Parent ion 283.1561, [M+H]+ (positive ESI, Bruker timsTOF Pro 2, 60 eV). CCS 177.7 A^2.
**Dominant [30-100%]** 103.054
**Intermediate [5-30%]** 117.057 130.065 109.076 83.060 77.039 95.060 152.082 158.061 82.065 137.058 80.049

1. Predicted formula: C16H18N4O
2. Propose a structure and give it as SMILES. Cc1ccc2[nH]c(C(=O)Nc3c(C)nn(C)c3C)cc2c1
